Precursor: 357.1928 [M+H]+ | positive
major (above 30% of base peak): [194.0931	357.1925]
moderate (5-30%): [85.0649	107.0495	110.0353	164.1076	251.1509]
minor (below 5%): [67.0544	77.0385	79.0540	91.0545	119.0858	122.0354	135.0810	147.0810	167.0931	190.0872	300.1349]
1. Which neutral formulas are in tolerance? C16H33FO3S2 (0.0 ppm), C19H24N4O3 (+1.9 ppm), C9H22F6N8 (-4.6 ppm), C12H21FN10O2 (+6.2 ppm); 50 CHNOPSFCl formulas within 10 ppm
2. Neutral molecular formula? C19H24N4O3
3. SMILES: CC1COc2ccccc2CN1C(=O)Nc1cnn(CC2CCCO2)c1
4. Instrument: Bruker timsTOF Pro 2
5. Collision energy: 20/40/60 eV combined
6. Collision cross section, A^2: 191.4
